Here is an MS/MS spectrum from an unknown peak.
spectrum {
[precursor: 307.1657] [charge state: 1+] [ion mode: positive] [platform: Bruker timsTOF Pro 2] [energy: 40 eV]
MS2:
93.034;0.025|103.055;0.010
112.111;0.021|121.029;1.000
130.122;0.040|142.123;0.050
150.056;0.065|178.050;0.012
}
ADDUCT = [M+H]+
FORMULA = C16H22N2O4
GROUPS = amide; alcohol; benzene ring
SMILES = NC(=O)COc1ccccc1C(=O)N1CCCCC(CO)C1
